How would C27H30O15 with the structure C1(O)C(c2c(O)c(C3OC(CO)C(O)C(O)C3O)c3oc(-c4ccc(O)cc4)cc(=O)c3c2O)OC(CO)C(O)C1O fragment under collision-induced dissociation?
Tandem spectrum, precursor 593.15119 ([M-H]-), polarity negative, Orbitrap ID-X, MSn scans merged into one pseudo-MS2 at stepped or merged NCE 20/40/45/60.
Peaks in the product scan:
117.03438 <7>, 296.06757 <9>, 297.07547 <38>, 311.05464 <5>, 323.05472 <7>, 325.07022 <24>, 353.06495 <92>, 365.06489 <8>, 383.07551 <51>, 395.07613 <6>, 473.10719 <7>, 593.14832 <100>
